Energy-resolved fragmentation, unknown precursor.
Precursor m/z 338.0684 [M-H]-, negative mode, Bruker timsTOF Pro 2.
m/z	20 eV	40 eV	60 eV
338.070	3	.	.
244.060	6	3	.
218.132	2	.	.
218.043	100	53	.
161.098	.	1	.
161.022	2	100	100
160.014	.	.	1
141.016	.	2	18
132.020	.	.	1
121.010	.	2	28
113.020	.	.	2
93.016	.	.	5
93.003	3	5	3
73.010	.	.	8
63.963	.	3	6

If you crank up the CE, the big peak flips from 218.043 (C9H7F3NO2-) to 161.022 (C7H4F3O-).
Assign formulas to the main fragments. 218.043 C9H7F3NO2-; 161.022 C7H4F3O-; 141.016 C7H3F2O-; 121.010 C7H2FO-
Best-fit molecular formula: C13H16F3NO4S
Chemical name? N-[2-(ethanesulfonyl)ethyl]-2-hydroxy-N-methyl-4-(trifluoromethyl)benzamide
Connectivity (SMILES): CCS(=O)(=O)CCN(C)C(=O)c1ccc(C(F)(F)F)cc1O
